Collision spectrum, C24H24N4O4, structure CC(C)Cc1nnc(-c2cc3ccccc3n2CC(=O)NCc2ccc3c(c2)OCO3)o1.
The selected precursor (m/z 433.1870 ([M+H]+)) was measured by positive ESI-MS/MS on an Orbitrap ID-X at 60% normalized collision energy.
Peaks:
strong (>30%): 135.044
medium (5-30%): 144.044 254.129
weak (<5%): 79.054 95.049
